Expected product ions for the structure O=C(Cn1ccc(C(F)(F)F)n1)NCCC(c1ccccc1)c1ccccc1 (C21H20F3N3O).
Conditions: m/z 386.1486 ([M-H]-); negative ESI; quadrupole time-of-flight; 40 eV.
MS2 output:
82.0113 <2%> 89.0148 <3%>[C5HN2-] 109.0211 <7%>[C5H2FN2-] 129.0269 <100%>[C5H3F2N2-] 135.0174 <6%>[C4H2F3N2-]
149.0343 <3%>[C5H4F3N2-]
Collision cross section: 195.8
